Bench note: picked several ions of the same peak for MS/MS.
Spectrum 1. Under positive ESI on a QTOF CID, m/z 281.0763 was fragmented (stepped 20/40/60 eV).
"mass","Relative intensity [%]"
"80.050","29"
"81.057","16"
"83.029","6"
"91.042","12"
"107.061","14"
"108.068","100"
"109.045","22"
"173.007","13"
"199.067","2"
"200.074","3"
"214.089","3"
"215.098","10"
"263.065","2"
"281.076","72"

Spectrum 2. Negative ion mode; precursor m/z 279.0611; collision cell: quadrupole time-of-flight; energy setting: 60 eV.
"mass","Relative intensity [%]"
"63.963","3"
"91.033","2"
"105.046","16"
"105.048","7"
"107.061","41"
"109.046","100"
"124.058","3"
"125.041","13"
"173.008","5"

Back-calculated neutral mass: 280.0690 from 281.0763 as [M+H]+; 280.0684 from 279.0611 as [M-H]-.
Question: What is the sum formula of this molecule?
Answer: C13H13FN2O2S
Question: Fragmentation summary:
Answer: from the [M+H]+ precursor, 173.007 C7H6FO2S+; 109.045 C7H6F+; 108.068 C6H8N2+; 107.061 C6H7N2+; 80.050 C5H6N+
Question: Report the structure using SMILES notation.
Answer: Cc1cc(S(=O)(=O)Nc2ncccc2C)ccc1F
